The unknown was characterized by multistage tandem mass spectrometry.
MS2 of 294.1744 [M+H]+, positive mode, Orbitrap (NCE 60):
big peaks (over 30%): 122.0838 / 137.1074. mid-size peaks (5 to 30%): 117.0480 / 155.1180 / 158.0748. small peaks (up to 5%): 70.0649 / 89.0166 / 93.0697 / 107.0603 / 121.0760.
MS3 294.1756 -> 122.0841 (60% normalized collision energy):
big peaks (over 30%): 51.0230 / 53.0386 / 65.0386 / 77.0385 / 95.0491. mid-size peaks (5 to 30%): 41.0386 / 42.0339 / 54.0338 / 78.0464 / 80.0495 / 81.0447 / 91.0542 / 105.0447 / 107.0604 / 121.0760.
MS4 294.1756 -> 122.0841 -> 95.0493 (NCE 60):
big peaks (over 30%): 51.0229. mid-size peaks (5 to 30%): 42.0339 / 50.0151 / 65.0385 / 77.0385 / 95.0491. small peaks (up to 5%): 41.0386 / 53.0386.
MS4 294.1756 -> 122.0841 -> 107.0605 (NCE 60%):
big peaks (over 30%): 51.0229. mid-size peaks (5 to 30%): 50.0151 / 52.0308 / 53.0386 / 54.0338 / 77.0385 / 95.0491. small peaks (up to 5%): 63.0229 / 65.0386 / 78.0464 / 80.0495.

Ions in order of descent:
C14H24N5S+ -(C7H14N3S)-> C7H10N2+ -(CH3)-> C6H7N2+
Q: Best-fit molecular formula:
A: C14H23N5S
Q: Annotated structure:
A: CCCc1nsc(N(C)Cc2cc(C(C)(C)C)n[nH]2)n1
